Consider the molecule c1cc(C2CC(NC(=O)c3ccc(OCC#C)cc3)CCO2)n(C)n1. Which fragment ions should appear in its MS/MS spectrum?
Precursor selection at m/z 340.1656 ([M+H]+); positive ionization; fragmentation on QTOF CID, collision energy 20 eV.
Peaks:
**S (30-100%)** 109.077 [C6H9N2+],121.077 [C7H9N2+],159.045 [C10H7O2+],165.103 [C9H13N2O+]
**M (5-30%)** 147.092 [C9H11N2+],232.097 [C13H14NO3+],340.166 [C19H22N3O3+]
**W (0-5%)** 135.092 [C8H11N2+]
